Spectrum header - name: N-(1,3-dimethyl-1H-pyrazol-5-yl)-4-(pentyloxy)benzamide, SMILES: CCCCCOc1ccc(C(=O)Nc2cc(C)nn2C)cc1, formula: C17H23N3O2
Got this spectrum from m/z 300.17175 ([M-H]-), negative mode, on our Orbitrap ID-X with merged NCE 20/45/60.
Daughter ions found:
ProductMz,norm. int.,annotation
300.17093,100,C17H22N3O2-
228.07690,28,C12H10N3O2-
185.07097,27,C11H9N2O-
229.08469,22,C12H11N3O2-
93.03388,15,C6H5O-
41.99798,9,CNO-
108.05598,8,C5H6N3-
188.05819,7,
187.05022,4,
213.06594,2,C12H9N2O2-
92.02608,2,
95.04819,2,C4H5N3-
